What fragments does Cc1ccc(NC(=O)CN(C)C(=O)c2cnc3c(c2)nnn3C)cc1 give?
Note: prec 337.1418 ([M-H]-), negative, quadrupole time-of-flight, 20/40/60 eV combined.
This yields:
204.089=100 C9H10N5O-;337.142=78 C17H17N6O2-;203.083=51 C11H11N2O2-;90.023=43;146.036=37 C7H4N3O-;176.084=32
160.052=31;188.058=30 C8H6N5O-;161.059=26;230.068=19 C10H8N5O2-;106.067=19 C7H8N-;187.040=18
